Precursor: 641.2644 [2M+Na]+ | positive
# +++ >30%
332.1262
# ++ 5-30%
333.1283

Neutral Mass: 309.1365
Formula: C19H19NO3
Fragments: 332.1262 C19H19NNaO3+
Instrument: Bruker timsTOF Pro 2
Collision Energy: 20/40/60 eV combined
Ccs: 252.3
